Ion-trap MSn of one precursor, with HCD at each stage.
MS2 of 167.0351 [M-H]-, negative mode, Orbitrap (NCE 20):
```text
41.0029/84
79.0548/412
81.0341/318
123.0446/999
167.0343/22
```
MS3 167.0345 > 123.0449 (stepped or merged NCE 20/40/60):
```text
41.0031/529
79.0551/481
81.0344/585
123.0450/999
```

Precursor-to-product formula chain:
C8H7O4- -(CO2)-> C7H7O2-
Question: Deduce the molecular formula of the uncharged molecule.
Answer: C8H8O4
Question: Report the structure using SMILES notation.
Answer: Cc1cc(=O)oc(C)c1C(=O)O
